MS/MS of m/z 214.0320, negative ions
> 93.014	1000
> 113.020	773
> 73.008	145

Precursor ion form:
[M-H]-
Formulas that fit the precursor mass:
C7H9F4NS (+0.4 ppm), C9H7F2NO3 (-0.6 ppm), C4H8ClF2N5O (+3.4 ppm), C6H14ClNO3S (+4.6 ppm), C12H6FNO2 (+4.7 ppm); 7 CHNOPSFCl formulas within 5 ppm
Proposed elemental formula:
C9H7F2NO3
Determine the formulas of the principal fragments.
113.020 C6H3F2-; 93.014 C6H2F-; 73.008 C6H-
Proposed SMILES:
O=C(O)CNC(=O)c1ccc(F)c(F)c1
Common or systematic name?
2-[(3,4-difluorophenyl)formamido]acetic acid
Instrument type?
Orbitrap ID-X
Energy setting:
NCE 60
